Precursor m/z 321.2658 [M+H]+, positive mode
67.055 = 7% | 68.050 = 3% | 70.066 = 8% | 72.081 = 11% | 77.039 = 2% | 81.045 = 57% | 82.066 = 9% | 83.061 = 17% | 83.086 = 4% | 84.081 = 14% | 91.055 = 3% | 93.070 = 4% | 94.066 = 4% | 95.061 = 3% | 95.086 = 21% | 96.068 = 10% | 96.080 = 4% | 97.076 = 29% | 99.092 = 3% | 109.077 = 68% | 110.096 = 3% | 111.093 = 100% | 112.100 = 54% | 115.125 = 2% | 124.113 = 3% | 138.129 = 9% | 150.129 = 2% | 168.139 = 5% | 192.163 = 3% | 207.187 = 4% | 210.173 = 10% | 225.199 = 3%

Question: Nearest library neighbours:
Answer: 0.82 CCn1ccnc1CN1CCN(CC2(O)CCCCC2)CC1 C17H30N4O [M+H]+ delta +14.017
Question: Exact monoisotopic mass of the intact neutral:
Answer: 320.2576
Question: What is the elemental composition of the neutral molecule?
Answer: C18H32N4O
Question: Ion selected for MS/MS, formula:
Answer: C18H33N4O+
Question: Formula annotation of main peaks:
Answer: 112.100 C6H12N2+; 111.093 C6H11N2+; 109.077 C6H9N2+; 97.076 C5H9N2+; 81.045 C4H5N2+
Question: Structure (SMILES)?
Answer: C1(C)CN(CC2(O)CCCCC2)CCN1Cc1nccn1CC
Question: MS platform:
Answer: Bruker timsTOF Pro 2
Question: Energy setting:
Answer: 60 eV
Question: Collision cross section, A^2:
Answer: 175.7
